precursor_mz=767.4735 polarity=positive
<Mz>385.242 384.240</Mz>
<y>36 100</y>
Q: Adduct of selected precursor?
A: [2M+H]+
Q: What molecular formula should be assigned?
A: C21H29N5O2
Q: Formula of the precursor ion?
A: C42H59N10O4+
Q: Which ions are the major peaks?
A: 384.240 C21H30N5O2+
Q: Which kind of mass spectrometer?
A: Bruker timsTOF Pro 2
Q: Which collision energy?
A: 40 eV
Q: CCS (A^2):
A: 276.3
